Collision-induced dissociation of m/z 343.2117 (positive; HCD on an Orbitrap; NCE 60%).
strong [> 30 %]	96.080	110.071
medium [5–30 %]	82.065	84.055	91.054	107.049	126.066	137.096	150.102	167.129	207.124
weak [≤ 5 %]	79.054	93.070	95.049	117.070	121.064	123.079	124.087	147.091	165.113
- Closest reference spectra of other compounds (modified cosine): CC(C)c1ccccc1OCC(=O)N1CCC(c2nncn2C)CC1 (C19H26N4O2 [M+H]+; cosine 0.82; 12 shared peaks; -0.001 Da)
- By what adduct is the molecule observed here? [M+H]+
- Possible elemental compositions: C12H23FN10O (+1.1 ppm), C16H30ClF3N2 (-1.6 ppm), C19H26N4O2 (-3.4 ppm), C10H28FN8O2P (-3.7 ppm); 19 CHNOPSFCl formulas within 5 ppm
- Which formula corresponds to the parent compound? C19H26N4O2
- Assign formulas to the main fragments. 207.124 C10H15N4O+, 137.096 C9H13O+, 110.071 C5H8N3+, 107.049 C7H7O+, 96.080 C6H10N+, 91.054 C7H7+, 84.055 C3H6N3+, 82.065 C5H8N+
- Which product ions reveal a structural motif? 91.054 = benzyl/tropylium
- RDBE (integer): 9
- Resolved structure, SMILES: CC(C)c1cccc(OCC(=O)N2CCC(c3nncn3C)CC2)c1
